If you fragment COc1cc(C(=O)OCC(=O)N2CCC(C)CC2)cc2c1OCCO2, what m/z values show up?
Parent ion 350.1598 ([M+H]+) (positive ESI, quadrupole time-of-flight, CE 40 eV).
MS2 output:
193.050   100.0 = C10H9O4+, 165.055   25.5 = C9H9O3+, 137.024   7.3 = C7H5O3+, 109.029   2.0 = C6H5O2+, 107.013   4.1 = C6H3O2+
Collision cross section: 188.8
